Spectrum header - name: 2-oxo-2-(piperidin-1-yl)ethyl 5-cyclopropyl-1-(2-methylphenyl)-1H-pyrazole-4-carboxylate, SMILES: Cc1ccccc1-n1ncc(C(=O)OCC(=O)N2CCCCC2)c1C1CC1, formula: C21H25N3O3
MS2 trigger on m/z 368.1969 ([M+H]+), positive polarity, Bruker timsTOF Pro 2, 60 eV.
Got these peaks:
m/z 197.1070: 61, 196.0994: 54, 195.0918: 34, 182.0840: 100, 181.0788: 64, 180.0808: 40, 170.0969: 40, 169.0779: 29, 156.0771: 24, 155.0696: 39, 154.0655: 30, 143.0756: 30, 130.0652: 29, 98.0966: 63, 91.0544: 33, 84.0806: 34
Ion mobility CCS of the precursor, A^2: 195.8
